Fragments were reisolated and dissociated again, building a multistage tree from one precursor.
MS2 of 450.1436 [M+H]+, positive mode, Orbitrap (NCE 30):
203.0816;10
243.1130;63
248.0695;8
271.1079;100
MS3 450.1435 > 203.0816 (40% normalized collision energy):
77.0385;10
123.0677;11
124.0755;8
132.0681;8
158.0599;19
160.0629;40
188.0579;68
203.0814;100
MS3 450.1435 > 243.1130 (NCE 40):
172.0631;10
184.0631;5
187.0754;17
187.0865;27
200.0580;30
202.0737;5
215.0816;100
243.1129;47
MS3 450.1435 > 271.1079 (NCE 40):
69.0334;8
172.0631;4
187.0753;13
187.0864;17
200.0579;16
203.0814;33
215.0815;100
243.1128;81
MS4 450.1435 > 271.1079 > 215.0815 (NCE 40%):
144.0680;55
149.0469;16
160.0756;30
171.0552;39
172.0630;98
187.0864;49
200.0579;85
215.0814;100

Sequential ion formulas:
C22H20F4N3O3+ -(C11H9F4NO)-> C11H11N2O2+
C22H20F4N3O3+ -(C8H5F4NO)-> C14H15N2O2+
C22H20F4N3O3+ -(C7H5F4N)-> C15H15N2O3+ -(C3H4O)-> C12H11N2O2+
{"formula": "C22H19F4N3O3", "smiles": "COc1ccc(-c2ccc(=O)n(CCCC(=O)Nc3ccc(F)c(C(F)(F)F)c3)n2)cc1"}
